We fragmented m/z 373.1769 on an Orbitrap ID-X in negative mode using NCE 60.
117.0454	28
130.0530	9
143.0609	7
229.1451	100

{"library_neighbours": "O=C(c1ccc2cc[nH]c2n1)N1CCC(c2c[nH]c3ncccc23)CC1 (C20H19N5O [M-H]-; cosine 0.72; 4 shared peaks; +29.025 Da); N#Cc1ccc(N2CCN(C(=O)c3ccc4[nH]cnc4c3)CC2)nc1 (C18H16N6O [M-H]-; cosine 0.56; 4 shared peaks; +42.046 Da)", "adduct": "[M-H]-", "candidate_formulas": "C11H28F2N8S2 (-1.2 ppm), C13H29ClF2N6S (+2.9 ppm), C15H26F4N2O4 (+3.5 ppm), C21H22N6O (-3.6 ppm); 39 CHNOPSFCl formulas within 5 ppm", "formula": "C21H22N6O", "fragments": "229.1451 C13H17N4-, 143.0609 C9H7N2-, 130.0530 C8H6N2-, 117.0454 C7H5N2-", "smiles": "CN1CCC(NC(=O)Nc2ccc(C#N)cc2)CC1c1nc2ccccc2[nH]1", "name": "Glasdegib"}
